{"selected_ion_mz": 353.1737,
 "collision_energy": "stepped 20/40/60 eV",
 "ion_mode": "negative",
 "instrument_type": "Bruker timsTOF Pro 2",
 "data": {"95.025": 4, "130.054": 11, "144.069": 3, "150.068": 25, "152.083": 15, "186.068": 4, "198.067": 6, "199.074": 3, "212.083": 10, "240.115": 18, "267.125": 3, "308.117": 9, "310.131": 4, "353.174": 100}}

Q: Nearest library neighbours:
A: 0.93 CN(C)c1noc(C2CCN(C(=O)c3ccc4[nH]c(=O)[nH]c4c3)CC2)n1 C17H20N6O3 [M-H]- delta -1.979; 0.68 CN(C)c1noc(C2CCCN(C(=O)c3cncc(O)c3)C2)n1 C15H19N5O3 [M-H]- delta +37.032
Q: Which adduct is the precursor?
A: [M-H]-
Q: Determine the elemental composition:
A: C18H22N6O2
Q: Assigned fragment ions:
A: 308.117 C16H14N5O2-, 240.115 C14H14N3O-, 212.083 C12H10N3O-, 198.067 C11H8N3O-, 186.068 C10H8N3O-, 152.083 C7H10N3O-, 150.068 C7H8N3O-, 130.054 C8H6N2-
Q: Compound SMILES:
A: Cc1nc2cc(C(=O)N3CCC(c4nc(N(C)C)no4)CC3)ccc2[nH]1
